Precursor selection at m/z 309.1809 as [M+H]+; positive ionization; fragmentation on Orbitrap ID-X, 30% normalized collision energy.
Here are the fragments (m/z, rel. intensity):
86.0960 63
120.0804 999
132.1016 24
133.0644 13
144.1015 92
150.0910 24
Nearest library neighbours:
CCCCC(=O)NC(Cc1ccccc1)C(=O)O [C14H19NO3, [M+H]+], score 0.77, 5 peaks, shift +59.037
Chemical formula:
C16H24N2O4
How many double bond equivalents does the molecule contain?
6
Compound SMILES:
CC(C)CC(NC(=O)C(O)C(N)Cc1ccccc1)C(=O)O
Assigned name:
Bestatin
